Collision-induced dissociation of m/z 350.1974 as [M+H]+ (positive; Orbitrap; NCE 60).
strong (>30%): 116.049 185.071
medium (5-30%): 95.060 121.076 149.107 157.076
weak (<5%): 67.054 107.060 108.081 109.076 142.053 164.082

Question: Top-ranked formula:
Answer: C20H23N5O
Question: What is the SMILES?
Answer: Cn1nc(-c2ccccc2)cc1C(=O)N1CCC(c2ccnn2C)CC1
